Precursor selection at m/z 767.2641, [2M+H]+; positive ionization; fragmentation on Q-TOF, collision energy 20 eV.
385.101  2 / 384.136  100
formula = C20H18FN3O4
